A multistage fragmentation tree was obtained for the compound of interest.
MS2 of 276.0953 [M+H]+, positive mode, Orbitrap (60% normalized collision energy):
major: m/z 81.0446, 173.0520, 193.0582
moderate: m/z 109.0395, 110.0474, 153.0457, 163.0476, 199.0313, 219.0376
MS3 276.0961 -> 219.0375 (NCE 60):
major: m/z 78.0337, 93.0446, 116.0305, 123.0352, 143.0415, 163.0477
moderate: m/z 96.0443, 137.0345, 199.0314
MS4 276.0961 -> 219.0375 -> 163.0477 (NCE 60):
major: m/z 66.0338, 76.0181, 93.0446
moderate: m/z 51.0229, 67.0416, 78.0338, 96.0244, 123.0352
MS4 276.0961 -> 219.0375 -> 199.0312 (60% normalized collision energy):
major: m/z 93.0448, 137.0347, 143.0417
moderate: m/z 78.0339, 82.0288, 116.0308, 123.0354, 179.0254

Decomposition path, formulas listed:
C11H13F3N3O2+ -(C3H7N)-> C8H6F3N2O2+ -(C2O2)-> C6H6F3N2+
C11H13F3N3O2+ -(C3H7N)-> C8H6F3N2O2+ -(FH)-> C8H5F2N2O2+
- What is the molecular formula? C11H12F3N3O2
- Output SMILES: O=C(Nc1cccn(CC(F)(F)F)c1=O)NC1CC1
